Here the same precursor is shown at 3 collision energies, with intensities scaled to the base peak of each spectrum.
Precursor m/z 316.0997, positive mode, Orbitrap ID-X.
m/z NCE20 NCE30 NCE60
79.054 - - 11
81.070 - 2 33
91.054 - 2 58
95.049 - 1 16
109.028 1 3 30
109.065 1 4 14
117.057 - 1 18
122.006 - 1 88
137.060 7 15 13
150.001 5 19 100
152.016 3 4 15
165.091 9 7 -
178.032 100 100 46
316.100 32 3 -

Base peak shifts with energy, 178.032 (C9H8NOS+) first, then 150.001 (C7H4NOS+) at the top of the ramp.
1. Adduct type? [M+H]+
2. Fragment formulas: 178.032 C9H8NOS+, 152.016 C7H6NOS+, 150.001 C7H4NOS+, 137.060 C8H9O2+, 122.006 C6H4NS+, 109.065 C7H9O+, 109.028 C6H5O2+, 95.049 C6H7O+
3. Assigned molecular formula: C17H17NO3S
4. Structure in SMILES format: c1(OCC)ccc(OCCSc2nc3ccccc3o2)cc1
